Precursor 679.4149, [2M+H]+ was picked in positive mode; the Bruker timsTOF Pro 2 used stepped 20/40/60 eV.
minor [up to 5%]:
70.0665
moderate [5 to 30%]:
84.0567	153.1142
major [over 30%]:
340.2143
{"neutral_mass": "339.2059", "formula": "C19H25N5O", "rdbe": "10", "smiles": "C1c2ccccc2CC1CCNC(=O)N1CCCC1c1nncn1C"}
